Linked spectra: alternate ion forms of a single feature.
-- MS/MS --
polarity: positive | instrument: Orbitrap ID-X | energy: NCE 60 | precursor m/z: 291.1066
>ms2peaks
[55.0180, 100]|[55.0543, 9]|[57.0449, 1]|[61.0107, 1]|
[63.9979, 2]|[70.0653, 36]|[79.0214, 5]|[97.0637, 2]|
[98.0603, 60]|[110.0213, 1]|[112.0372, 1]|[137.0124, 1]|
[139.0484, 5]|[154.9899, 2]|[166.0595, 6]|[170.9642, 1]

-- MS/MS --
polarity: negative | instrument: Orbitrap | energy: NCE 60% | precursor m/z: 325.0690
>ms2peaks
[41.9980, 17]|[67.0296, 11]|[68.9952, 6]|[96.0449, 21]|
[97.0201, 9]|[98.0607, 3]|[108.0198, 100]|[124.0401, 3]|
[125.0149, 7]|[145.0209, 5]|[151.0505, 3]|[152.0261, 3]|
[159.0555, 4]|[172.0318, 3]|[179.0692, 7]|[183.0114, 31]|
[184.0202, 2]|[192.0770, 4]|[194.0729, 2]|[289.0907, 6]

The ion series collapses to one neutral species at 290.0993 from 291.1066 as [M+H]+; 290.0996 from 325.0690 as [M+Cl]-.
1. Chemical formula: C11H13F3N4O2
2. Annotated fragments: from the [M+H]+ precursor, 98.0603 C5H8NO+; 70.0653 C4H8N+; 55.0543 C4H7+; 55.0180 C3H3O+
3. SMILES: O=C1CCCC(C(=O)Nc2cnn(CC(F)(F)F)c2)N1
